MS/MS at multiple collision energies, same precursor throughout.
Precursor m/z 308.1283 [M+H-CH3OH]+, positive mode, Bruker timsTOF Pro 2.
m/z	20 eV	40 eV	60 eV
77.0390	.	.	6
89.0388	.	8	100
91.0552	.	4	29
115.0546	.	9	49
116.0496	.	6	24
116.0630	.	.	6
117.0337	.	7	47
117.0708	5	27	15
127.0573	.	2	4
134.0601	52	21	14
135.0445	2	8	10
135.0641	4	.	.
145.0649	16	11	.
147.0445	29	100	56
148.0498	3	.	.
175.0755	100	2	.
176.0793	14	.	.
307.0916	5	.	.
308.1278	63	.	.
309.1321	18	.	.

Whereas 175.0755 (C11H11O2+) is the most intense fragment under gentle conditions, 89.0388 (C7H5+) prevails under harsh ones.
1. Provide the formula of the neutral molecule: C20H21NO4
2. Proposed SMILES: COCc1ccccc1C(=O)NCC1(c2ccc3c(c2)OCO3)CC1
